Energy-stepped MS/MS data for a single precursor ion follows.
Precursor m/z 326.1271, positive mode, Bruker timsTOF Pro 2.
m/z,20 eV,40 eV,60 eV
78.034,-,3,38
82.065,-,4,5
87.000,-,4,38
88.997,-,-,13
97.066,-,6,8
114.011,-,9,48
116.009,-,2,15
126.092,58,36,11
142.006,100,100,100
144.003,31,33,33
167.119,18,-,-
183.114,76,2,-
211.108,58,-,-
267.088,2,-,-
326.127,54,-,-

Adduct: [M+H]+
Fragments: 211.108 C10H15N2O3+; 183.114 C9H15N2O2+; 167.119 C9H15N2O+; 142.006 C6H5ClNO+; 126.092 C7H12NO+; 114.011 C5H5ClN+; 78.034 C5H4N+
Formula: C15H20ClN3O3
Smiles: CNC(=O)C12CCOCC1CN(C(=O)c1cc(Cl)cn1C)C2
Name: (3aR,7aR)-2-(4-chloro-1-methyl-1H-pyrrole-2-carbonyl)-N-methyl-octahydropyrano[3,4-c]pyrrole-7a-carboxamide
